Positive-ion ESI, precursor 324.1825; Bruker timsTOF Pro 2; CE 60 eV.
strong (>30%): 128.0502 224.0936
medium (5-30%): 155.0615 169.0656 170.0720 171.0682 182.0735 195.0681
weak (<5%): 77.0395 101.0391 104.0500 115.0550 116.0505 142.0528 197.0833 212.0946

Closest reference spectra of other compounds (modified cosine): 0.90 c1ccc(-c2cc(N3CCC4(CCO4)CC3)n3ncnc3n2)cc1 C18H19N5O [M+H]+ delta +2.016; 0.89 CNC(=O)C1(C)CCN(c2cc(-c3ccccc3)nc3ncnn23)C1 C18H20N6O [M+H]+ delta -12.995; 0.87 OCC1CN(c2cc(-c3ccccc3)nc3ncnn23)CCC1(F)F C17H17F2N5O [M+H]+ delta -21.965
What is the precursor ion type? [M+H]+
What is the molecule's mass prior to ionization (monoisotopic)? 323.1746
Formula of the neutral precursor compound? C18H21N5O
Which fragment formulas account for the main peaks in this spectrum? 224.0936 C12H10N5+; 212.0946 C11H10N5+; 197.0833 C11H9N4+; 195.0681 C11H7N4+; 171.0682 C9H7N4+
Structure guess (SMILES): COC1CCN(c2cc(-c3ccccc3)nc3ncnn23)C(C)C1
